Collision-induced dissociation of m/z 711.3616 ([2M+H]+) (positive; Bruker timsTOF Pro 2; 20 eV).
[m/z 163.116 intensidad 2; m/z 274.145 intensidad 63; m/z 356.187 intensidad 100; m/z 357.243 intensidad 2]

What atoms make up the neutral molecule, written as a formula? C21H25NO4. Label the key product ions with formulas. 356.187 C21H26NO4+; 274.145 C16H20NO3+. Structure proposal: O=C(O)c1ccc(CCC(=O)N2CCCCCC2c2ccc(C)o2)cc1.
